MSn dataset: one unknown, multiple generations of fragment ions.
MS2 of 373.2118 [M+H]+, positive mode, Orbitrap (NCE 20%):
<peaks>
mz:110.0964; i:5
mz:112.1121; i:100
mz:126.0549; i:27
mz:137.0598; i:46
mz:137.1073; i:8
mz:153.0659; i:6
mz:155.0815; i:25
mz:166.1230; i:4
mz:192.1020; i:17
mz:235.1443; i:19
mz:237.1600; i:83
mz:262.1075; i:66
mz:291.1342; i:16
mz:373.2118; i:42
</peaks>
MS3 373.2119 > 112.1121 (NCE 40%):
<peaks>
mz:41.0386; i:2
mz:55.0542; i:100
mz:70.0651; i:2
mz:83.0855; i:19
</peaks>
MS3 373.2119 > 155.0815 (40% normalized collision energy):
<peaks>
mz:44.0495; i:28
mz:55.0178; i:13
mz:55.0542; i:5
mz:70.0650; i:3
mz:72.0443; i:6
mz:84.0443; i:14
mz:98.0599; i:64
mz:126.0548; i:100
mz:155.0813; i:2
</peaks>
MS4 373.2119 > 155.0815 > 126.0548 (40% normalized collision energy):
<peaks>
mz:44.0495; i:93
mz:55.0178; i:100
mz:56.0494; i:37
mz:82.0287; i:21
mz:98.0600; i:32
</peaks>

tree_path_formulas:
C21H29N2O4+ -(C14H15NO4)-> C7H14N+
C21H29N2O4+ -(C14H18O2)-> C7H11N2O2+ -(CH3N)-> C6H8NO2+
Write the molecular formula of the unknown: C21H28N2O4
Give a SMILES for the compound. COc1ccc2c(c1)OCCN(C(=O)C1CC(=O)N(C3CCCCC3)C1)C2
